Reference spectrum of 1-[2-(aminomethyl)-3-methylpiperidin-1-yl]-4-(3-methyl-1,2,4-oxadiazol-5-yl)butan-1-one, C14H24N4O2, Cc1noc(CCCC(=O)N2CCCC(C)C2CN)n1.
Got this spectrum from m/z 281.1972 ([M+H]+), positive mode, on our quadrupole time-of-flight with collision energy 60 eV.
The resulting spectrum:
> 30 %: 166.123, 112.112
5–30 %: 109.076, 98.096, 96.081, 95.086, 93.070, 91.054, 84.081, 83.024, 82.065, 82.053
CCS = 161.7
